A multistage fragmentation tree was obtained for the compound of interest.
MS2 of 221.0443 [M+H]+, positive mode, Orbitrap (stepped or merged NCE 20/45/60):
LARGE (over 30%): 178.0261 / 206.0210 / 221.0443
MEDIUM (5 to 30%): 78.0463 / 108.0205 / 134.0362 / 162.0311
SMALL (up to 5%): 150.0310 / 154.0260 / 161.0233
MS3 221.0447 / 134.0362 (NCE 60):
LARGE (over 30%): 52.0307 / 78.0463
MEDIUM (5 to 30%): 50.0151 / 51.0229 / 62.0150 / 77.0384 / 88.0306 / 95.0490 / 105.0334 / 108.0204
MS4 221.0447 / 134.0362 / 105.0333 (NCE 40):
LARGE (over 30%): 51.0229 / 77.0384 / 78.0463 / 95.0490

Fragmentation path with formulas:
C11H9O5+, minus C3H3O3 gives C8H6O2+, minus CHO gives C7H5O+
1. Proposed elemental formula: C11H8O5
2. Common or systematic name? 5-METHOXY-4-OXO-4H-CHROMENE-2-CARBOXYLIC ACID
3. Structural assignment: COc1cccc2oc(C(=O)O)cc(=O)c12
